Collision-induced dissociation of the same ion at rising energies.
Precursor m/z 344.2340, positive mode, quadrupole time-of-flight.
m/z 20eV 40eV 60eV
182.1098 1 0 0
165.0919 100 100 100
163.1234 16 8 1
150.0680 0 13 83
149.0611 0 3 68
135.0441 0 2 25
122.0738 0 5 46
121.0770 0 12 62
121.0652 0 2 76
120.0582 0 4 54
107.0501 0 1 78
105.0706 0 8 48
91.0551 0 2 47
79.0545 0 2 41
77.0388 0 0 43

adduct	[M+H]+
formula	C20H29N3O2
smiles	COc1ccc(CNC2CCCc3cnn(C(C)C)c32)c(C)c1OC
